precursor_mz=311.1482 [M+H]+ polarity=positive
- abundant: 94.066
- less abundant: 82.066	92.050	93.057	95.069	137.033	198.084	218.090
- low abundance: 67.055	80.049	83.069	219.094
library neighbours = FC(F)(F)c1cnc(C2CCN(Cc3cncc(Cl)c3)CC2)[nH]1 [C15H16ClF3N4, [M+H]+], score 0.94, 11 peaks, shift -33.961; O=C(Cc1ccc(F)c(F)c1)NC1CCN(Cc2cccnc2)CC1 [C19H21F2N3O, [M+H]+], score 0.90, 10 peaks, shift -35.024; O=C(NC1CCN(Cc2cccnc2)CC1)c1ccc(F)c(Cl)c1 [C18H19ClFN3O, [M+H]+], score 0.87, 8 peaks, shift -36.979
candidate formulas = C15H17F3N4 (+1.3 ppm), C14H21F3O4 (+5.6 ppm), C8H20FN8O2P (-7.0 ppm), C10H18N10S (-8.8 ppm), C17H20F2O3 (+9.3 ppm); 33 CHNOPSFCl formulas within 10 ppm
formula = C15H17F3N4
smiles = FC(F)(F)c1c[nH]c(C2CCN(Cc3cccnc3)CC2)n1
name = 3-({4-[4-(trifluoromethyl)-1H-imidazol-2-yl]piperidin-1-yl}methyl)pyridine
instrument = Bruker timsTOF Pro 2
collision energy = 40 eV
ccs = 165.1
